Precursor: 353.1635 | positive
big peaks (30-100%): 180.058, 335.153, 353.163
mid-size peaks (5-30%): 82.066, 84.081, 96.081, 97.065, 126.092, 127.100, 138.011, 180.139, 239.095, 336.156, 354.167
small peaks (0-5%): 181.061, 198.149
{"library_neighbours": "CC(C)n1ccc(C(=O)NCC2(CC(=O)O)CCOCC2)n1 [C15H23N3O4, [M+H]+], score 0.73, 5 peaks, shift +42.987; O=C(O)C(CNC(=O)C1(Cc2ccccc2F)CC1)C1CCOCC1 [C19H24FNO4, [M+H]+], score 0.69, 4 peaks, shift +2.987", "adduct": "[M+H]+", "formula": "C18H25ClN2O3", "precursor_ion": "C18H26ClN2O3+", "fragments": "335.153 C18H24ClN2O2+, 239.095 C12H16ClN2O+, 180.139 C11H18NO+, 180.058 C10H11ClN+, 127.100 C7H13NO+, 97.065 C6H9O+, 84.081 C5H10N+, 82.066 C5H8N+", "neutral_losses": "H2O (water) to 335.153", "smiles": "C1CC(N(C)CC2(O)CCOCC2)C(=O)N(c2ccccc2Cl)C1", "name": "1-(2-chlorophenyl)-3-{[(4-hydroxyoxan-4-yl)methyl](methyl)amino}piperidin-2-one", "instrument": "Bruker timsTOF Pro 2", "collision_energy": "stepped 20/40/60 eV", "ccs": "181.8"}
